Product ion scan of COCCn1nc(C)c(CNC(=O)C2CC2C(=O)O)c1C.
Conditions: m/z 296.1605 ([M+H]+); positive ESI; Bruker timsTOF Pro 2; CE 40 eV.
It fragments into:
30-100%: 109.076 [C6H9N2+]; 135.092 [C8H11N2+]; 167.118 [C9H15N2O+]
5-30%: 113.023 [C5H5O3+]; 123.092 [C7H11N2+]; 155.118 [C8H15N2O+]
0-5%: 94.066 [C6H8N+]; 97.076 [C5H9N2+]; 108.081 [C7H10N+]
CCS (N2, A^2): 174.2
